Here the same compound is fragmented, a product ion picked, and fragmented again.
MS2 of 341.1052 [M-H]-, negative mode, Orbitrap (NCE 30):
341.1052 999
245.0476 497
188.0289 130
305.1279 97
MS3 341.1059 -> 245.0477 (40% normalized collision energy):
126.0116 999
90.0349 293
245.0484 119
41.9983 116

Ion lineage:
C19H18ClN2O2- -(C6H8O)-> C13H10ClN2O-
Write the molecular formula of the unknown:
C19H19ClN2O2
Inferred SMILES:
O=C(Nc1ccccc1)c1ccc(Cl)c(NC(=O)C2CCCC2)c1
